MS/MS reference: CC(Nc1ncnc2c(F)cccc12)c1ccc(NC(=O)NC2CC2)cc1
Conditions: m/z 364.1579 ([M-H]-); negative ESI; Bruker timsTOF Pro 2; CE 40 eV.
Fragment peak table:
92.051 <57> 135.036 <6> 142.040 <7>(C8H4N3-) 161.051 <7>(C9H6FN2-) 162.048 <23>(C8H5FN3-) 188.063 <17>(C10H7FN3-) 264.080 <7> 265.089 <60>(C15H10FN4-) 281.122 <100> 292.076 <22> 307.099 <14> 349.133 <10>(C19H16FN5O-)
Collision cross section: 195.6
